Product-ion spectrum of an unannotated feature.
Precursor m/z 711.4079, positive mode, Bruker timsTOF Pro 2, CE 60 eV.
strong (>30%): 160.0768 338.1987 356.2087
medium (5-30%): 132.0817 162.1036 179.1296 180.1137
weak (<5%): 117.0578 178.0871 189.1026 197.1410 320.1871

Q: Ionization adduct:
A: [2M+H]+
Q: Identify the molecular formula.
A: C19H25N5O2
Q: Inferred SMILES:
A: O=C(NCC1CC(c2nncn2C)CC1O)c1ccc(C)nc1C1CC1
